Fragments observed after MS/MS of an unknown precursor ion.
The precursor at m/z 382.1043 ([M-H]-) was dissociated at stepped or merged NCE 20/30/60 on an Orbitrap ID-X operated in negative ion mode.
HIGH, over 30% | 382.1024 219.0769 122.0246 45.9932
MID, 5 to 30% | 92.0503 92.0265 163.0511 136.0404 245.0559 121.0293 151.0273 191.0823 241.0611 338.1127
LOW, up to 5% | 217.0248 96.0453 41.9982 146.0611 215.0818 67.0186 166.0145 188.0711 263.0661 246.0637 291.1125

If [M-H]- is correct, the neutral compound is 382.1043 + 1.0073 = 383.1116 Da.
We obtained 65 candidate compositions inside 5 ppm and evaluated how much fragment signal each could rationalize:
C19H17N3O6 -0.4 ppm, 100%
C11H21N5O8S +1.3 ppm, 100%
C14H18ClN7O4 +1.8 ppm, 100%
C13H18N7O5P +2.3 ppm, 100%
Fragment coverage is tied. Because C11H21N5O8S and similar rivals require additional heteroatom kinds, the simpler C19H17N3O6 is chosen (-0.4 ppm; RDBE 13).
Main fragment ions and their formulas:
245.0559 C12H9N2O4-, loss of C7H7NO2
219.0769 C11H11N2O3-, loss of C8H5NO3
163.0511 C8H7N2O2-, loss of C11H9NO4
136.0404 C7H6NO2-, loss of C12H10N2O4
122.0246 C6H4NO2-, loss of C13H12N2O4
92.0503 C6H6N-, loss of C13H10N2O6
45.9932 NO2-, loss of C19H16N2O4
Here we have 2-[[1-(4-nitrobenzoyl)pyrrolidine-2-carbonyl]amino]benzoic acid, C19H17N3O6, whose SMILES is O=C(O)c1ccccc1NC(=O)C1CCCN1C(=O)c1ccc([N+](=O)[O-])cc1.
What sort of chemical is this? Benzoic acids and derivatives
